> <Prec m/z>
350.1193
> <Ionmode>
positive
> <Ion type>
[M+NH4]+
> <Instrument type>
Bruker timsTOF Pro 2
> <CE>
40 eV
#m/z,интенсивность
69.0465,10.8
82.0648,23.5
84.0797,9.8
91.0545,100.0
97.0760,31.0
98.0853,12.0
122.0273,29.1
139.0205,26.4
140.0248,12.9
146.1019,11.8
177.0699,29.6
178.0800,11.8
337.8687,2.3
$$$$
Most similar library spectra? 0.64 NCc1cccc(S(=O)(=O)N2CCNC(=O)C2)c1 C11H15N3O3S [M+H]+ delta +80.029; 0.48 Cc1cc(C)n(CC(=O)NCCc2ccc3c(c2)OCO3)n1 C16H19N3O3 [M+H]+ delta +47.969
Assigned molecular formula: C13H20N2O4S2
Substructures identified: sulfonamide; benzene ring
Compound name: N-[2-(N-cyclopropyl-4-methylbenzenesulfonamido)ethyl]methanesulfonamide
Structure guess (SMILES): Cc1ccc(S(=O)(=O)N(CCNS(C)(=O)=O)C2CC2)cc1
